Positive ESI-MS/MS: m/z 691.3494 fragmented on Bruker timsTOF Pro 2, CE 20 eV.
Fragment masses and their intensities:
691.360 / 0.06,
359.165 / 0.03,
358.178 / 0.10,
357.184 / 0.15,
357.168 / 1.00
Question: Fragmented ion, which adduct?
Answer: [2M+Na]+
Question: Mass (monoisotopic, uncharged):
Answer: 334.1794
Question: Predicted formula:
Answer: C20H22N4O
Question: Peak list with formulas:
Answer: 357.168 C20H22N4NaO+
